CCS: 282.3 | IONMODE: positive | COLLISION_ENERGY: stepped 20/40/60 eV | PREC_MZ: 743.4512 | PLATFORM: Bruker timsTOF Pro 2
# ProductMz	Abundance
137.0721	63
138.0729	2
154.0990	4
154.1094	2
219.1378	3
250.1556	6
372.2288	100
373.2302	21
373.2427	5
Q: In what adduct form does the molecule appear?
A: [2M+H]+
Q: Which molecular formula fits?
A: C21H29N3O3
Q: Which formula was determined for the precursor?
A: C42H59N6O6+
Q: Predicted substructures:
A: amide; benzene ring; pyrazole
Q: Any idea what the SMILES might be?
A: CCOc1ccc(C2(CNC(=O)c3cn(C)nc3CC)CCOCC2)cc1
